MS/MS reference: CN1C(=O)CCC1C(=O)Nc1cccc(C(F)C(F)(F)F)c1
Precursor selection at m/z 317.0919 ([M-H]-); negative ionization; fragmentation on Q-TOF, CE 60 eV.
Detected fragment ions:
# MZ	Intensity
111.0118	0.45
112.0201	0.42
131.0176	0.49
132.0262	1.00
151.0238	0.51
152.0321	0.80
172.0372	0.25
192.0446	0.30
